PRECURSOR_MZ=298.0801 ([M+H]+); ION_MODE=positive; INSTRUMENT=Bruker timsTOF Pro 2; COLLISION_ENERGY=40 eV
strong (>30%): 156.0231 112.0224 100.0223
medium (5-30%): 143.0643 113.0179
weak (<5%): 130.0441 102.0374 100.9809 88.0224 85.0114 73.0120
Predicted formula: C11H15N5OS2. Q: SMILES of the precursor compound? CCc1nnc(NC(=O)N(C)Cc2scnc2C)s1.
